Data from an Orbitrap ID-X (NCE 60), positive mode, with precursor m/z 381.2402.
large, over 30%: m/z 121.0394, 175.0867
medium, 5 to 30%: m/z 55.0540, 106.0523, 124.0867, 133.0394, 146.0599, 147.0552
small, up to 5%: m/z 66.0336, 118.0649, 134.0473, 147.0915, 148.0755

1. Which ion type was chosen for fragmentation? [M+H]+
2. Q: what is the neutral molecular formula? C21H28N6O
3. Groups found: amide; aniline nitrogen; pyridine; piperidine
4. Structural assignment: O=C(c1ccc(NCC2CC2)nc1)N1CCCCC1c1nnc2n1CCCC2
